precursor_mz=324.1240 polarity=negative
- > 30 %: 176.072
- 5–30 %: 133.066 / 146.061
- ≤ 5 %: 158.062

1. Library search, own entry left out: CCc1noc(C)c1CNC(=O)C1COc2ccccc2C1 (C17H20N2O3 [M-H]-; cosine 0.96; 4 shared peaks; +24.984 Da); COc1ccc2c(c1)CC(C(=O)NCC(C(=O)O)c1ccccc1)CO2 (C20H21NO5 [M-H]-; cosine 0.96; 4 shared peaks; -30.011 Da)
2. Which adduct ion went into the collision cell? [M-H]-
3. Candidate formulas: C19H19NO4 (-0.4 ppm), C14H20ClN5O2 (+2.2 ppm), C12H25ClN3O3P (-2.9 ppm), C10H18F3N7S (+5.0 ppm), C7H16F5N7O2 (+8.3 ppm); 45 CHNOPSFCl formulas within 10 ppm
4. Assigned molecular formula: C19H19NO4
5. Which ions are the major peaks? 176.072 C10H10NO2-, 146.061 C9H8NO-, 133.066 C9H9O-
6. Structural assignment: O=C(NCC(C(=O)O)c1ccccc1)C1COc2ccccc2C1
7. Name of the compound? 3-[(3,4-dihydro-2H-1-benzopyran-3-yl)formamido]-2-phenylpropanoic acid
8. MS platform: Bruker timsTOF Pro 2
9. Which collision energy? 20 eV
10. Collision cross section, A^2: 189.1
